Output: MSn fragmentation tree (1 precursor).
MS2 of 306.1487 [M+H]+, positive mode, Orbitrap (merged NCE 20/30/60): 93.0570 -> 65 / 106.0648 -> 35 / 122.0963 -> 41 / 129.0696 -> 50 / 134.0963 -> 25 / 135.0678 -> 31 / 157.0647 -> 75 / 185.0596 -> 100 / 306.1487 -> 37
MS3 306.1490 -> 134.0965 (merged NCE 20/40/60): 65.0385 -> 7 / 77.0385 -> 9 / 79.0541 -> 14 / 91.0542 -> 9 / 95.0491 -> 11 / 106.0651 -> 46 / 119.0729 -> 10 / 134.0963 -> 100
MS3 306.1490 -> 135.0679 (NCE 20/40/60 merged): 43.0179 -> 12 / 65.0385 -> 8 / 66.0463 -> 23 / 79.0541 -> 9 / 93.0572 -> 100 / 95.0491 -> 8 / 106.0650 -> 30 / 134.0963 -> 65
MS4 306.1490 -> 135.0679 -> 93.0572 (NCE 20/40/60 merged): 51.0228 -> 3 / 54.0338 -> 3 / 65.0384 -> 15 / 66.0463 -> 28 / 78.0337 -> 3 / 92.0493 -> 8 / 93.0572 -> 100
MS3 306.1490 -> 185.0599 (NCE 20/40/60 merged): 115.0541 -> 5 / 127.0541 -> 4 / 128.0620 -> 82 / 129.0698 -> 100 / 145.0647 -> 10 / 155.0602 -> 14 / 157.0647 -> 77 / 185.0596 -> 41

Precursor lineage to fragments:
C20H20NO2+ -(C11H8O2)-> C9H12N+
C20H20NO2+ -(C12H11O)-> C8H9NO+ -(C2H2O)-> C6H7N+
C20H20NO2+ -(C8H11N)-> C12H9O2+
{"formula": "C20H19NO2", "smiles": "CCN(C(=O)COc1cccc2ccccc12)c1ccccc1"}
